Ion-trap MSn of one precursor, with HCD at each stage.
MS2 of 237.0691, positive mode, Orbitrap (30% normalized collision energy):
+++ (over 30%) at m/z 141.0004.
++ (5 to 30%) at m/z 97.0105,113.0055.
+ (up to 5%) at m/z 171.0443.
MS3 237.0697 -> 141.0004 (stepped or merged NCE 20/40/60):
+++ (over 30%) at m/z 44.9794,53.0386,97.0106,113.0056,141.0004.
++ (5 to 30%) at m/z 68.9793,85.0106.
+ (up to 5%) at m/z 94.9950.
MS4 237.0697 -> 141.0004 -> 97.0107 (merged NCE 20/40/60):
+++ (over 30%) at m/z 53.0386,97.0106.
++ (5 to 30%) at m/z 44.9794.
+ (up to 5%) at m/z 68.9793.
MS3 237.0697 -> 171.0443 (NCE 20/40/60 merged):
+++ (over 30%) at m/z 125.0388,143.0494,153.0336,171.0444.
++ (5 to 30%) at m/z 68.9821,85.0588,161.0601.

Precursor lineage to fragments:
C11H13N2O2S+ -(C5H8N2)-> C6H5O2S+ -(CO2)-> C5H5S+
- Determine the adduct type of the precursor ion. [M+H]+
- Formula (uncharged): C11H12N2O2S
- Can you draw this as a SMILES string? Cc1cc(C)n(Cc2ccc(C(=O)O)s2)n1
